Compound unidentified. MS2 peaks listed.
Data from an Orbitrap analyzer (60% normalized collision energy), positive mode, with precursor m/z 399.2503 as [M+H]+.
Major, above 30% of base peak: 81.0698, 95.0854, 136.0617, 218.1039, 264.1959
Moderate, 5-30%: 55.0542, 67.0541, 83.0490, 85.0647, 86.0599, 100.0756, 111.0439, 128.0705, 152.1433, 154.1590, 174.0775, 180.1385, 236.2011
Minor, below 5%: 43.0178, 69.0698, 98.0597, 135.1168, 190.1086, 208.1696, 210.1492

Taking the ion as [M+H]+, the neutral mass is 399.2503 - 1.0073 = 398.2430 Da.
Candidate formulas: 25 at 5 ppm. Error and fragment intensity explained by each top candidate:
C21H30N6O2 0.0 ppm, 100%
C12H32FN10O2P -0.3 ppm, 89%
C18H31FN6O3 -2.9 ppm, 91%
C20H34N2O6 +3.4 ppm, 81%
C19H35N4O3P -4.2 ppm, 81%
Fragment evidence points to C21H30N6O2; deviation 0.0 ppm, 10 rings plus double bonds.
Breaking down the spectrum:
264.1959 C16H26NO2+, loss of C5H5N5
218.1039 C10H12N5O+, loss of C11H19NO
180.1385 C11H18NO+, loss of C10H13N5O
154.1590 C10H20N+, loss of C11H11N5O2
152.1433 C10H18N+, loss of C11H13N5O2
136.0617 C5H6N5+, loss of C16H25NO2; protonated adenine
95.0854 C7H11+, loss of C14H20N6O2
83.0490 C5H7O+, loss of C16H24N6O
81.0698 C6H9+, loss of C15H22N6O2
Annotated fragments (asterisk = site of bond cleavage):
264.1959 *CC1CCC(C(=O)N2CCCC3(CCCCC3)C2)O1
218.1039 *C1CCC(Cn2cnc3c(N)ncnc32)O1
180.1385 *C(=O)N1CCCC2(CCCCC2)C1
154.1590 *N1CCCC2(CCCCC2)C1
The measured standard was rac-9-{[(2R,5S)-5-{2-azaspiro[5.5]undecane-2-carbonyl}oxolan-2-yl]methyl}-9H-purin-6-amine (C21H30N6O2), SMILES Nc1ncnc2c1ncn2CC1CCC(C(=O)N2CCCC3(CCCCC3)C2)O1.
